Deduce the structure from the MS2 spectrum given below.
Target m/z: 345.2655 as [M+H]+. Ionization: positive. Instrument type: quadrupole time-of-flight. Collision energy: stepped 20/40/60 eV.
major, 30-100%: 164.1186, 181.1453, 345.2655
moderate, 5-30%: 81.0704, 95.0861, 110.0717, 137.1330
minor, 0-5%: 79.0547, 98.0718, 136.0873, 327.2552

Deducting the [M+H]+ adduct from the precursor gives 345.2655 - 1.0073 = 344.2582 Da.
11 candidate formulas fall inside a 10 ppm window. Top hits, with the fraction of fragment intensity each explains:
C17H33FN4O2 -1.5 ppm, 76%
C20H32N4O +1.8 ppm, 100%
C18H37N2O2P -3.0 ppm, 100%
C19H37ClN2O -3.5 ppm, 99%
C13H29FN10 +6.3 ppm, 99%
Candidate C20H32N4O preferred (+1.8 ppm, RDBE 7); candidates such as C18H37N2O2P achieve the same coverage only with more heteroatom kinds.
Annotated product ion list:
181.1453 C9H17N4+, loss of C11H16O
164.1186 C9H14N3+, loss of C11H19NO
137.1330 C10H17+, loss of C10H16N4O
136.0873 C7H10N3+, loss of C13H23NO
110.0717 C5H8N3+, loss of C15H25NO
95.0861 C7H11+, loss of C13H22N4O
81.0704 C6H9+, loss of C14H24N4O
Annotation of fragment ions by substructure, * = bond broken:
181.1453 *N1CCC(Cc2nncn2C)CC1
164.1186 *CCC(CC*)Cc1nncn1C
137.1330 *C1CCC2CCCCC2C1
110.0717 *C(*)Cc1nncn1C
Correct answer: Cn1cnnc1CC1CCN(C(=O)C2CCC3CCCCC3C2)CC1 with formula C20H32N4O
